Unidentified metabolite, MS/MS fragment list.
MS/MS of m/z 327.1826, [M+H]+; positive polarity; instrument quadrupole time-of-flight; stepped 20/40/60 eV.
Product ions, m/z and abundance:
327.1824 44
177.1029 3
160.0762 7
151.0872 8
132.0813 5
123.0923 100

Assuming [M+H]+, what neutral mass results? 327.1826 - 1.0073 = 326.1753 Da.
We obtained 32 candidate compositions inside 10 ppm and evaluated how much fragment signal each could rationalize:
C15H23FN4O3 -0.3 ppm, 100%
C16H27N2O3P -1.9 ppm, 100%
C18H22N4O2 +3.2 ppm, 100%
Tie-break: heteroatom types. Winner C18H22N4O2 (+3.2 ppm, RDBE 10); runner-up C15H23FN4O3 needs more element kinds.
Annotated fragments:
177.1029 C10H13N2O+, loss of C8H10N2O
160.0762 C10H10NO+, loss of C8H13N3O
151.0872 C8H11N2O+, loss of C10H12N2O
132.0813 C9H10N+, loss of C9H13N3O2
123.0923 C7H11N2+, loss of C11H12N2O2
Product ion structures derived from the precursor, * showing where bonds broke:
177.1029 *NCCN1C(=O)Cc2ccccc21
160.0762 *CCN1C(=O)Cc2ccccc21
151.0872 *C(=O)Cc1c(C)nn(C)c1C
123.0923 *Cc1c(C)nn(C)c1C
The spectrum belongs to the C18H22N4O2 compound Cc1nn(C)c(C)c1CC(=O)NCCN1C(=O)Cc2ccccc21.
